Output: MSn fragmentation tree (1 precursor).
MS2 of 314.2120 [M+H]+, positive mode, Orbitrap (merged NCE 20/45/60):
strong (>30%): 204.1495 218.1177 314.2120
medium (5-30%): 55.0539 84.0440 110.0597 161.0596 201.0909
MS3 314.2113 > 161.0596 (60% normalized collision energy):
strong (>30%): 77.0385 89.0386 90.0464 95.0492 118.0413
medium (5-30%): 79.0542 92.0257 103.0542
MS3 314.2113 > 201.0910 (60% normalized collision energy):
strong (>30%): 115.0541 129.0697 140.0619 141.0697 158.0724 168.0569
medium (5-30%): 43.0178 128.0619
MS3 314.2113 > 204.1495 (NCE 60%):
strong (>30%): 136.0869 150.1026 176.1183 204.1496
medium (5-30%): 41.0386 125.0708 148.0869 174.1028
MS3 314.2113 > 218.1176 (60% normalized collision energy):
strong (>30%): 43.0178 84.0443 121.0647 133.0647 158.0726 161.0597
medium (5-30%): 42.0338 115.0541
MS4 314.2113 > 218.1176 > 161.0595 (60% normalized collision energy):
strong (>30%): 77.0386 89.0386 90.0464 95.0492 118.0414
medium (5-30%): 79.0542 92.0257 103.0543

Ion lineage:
C20H28NO2+ -(C10H19N)-> C10H9O2+
C20H28NO2+ -(C7H15N)-> C13H13O2+
C20H28NO2+ -(C7H12)-> C13H16NO2+ -(C3H7N)-> C10H9O2+
- what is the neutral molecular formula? C20H27NO2
- Enter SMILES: COc1ccc(C2CC(=O)C=C(NC3CCCCCC3)C2)cc1
- What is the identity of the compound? 3-(cycloheptylamino)-5-(4-methoxyphenyl)cyclohex-2-en-1-one
